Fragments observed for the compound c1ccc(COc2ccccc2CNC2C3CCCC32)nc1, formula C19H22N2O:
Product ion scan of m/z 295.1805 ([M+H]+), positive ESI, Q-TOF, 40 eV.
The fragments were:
intense: 92.050 [C6H6N+], 170.097 [C12H12N+], 198.092 [C13H12NO+]
moderate: 130.066 [C9H8N+], 154.065 [C11H8N+], 155.073 [C11H9N+], 156.081 [C11H10N+], 168.081 [C12H10N+], 180.081 [C13H10N+], 181.089 [C13H11N+], 183.068 [C12H9NO+], 196.076 [C13H10NO+]
